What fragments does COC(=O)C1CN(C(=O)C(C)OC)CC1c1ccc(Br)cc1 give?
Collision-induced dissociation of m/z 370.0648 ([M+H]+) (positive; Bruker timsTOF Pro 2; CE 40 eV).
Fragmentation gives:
peak_mz   height    assignment
128.063   54        C10H8+
144.058   41        C10H8O+
221.992   19        C10H9BrN+
222.975   37        C10H8BrO+
224.008   41        C10H11BrN+
252.002   100       C11H11BrNO+
284.029   45        C12H15BrNO2+
310.044   55        C14H17BrNO2+
CCS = 178.8
